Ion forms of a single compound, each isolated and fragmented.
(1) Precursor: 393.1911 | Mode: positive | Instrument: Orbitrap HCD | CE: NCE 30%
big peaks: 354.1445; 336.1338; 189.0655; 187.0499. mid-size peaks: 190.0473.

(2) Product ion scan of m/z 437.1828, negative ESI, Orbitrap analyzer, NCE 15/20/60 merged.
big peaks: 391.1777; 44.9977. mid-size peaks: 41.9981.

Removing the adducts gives 392.1838 from 393.1911 as [M+H]+; 392.1846 from 437.1828 as [M+HCOO]-.
formula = C22H24N4O3
fragments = from the [M+H]+ precursor, 336.1338 C19H18N3O3+; 189.0655 C10H9N2O2+; 187.0499 C10H7N2O2+
smiles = CN(Cc1ccc(C(=O)NC2CC2)cc1)C(=O)c1cccc(N2CCNC2=O)c1
